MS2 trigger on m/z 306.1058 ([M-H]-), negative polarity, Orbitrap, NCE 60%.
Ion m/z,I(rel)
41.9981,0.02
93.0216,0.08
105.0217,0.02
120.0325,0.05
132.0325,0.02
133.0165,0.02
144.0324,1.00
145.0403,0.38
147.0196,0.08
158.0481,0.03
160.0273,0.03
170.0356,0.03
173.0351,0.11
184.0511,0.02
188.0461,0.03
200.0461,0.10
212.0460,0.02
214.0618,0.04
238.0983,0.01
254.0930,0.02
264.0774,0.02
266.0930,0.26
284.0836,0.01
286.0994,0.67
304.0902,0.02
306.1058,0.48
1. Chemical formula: C15H15F2N3O2
2. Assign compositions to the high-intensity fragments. 286.0994 C15H13FN3O2-, 266.0930 C15H12N3O2-, 173.0351 C9H5N2O2-, 145.0403 C8H5N2O-, 144.0324 C8H4N2O-
3. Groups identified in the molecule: amide, benzene ring, piperidine, pyrimidine
4. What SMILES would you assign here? C1(C(F)F)CCN(C(=O)c2ccc3c(=O)[nH]cnc3c2)CC1
